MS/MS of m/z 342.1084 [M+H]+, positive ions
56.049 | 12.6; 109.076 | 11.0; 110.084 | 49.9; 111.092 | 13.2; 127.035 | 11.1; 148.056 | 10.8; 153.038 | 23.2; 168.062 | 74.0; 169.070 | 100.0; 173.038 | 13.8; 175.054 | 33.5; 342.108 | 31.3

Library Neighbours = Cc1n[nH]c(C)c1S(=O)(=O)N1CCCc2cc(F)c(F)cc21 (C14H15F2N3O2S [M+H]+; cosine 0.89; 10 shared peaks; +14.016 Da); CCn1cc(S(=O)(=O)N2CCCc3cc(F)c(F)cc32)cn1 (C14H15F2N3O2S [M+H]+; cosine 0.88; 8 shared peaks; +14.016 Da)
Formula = C15H17F2N3O2S
Fragments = 175.054 C6H11N2O2S+, 168.062 C9H8F2N+, 110.084 C6H10N2+
Rdbe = 8
Groups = aniline nitrogen; sulfonamide; benzene ring; pyrazole; aryl fluoride
Smiles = Cc1nn(C)c(C)c1S(=O)(=O)N1CCCc2cc(F)c(F)cc21
Instrument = Orbitrap ID-X, MSn scans merged into one pseudo-MS2
Collision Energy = stepped or merged NCE 20/30/40/60
